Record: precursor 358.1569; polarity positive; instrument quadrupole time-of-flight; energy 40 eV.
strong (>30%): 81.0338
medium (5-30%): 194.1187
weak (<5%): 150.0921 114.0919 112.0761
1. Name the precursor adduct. [M+H]+
2. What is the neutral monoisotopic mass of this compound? 357.1489
3. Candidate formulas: C13H28ClN3O4S (+2.0 ppm), C19H20FN3O3 (+2.1 ppm), C9H21ClF5N7 (+8.2 ppm); 68 CHNOPSFCl formulas within 10 ppm
4. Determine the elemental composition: C19H20FN3O3
5. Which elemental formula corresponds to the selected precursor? C19H21FN3O3+
6. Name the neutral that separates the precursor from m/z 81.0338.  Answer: C14H16FN3O2
7. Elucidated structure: Fc1ccccc1-c1noc(CN(Cc2ccco2)CC2CCCO2)n1
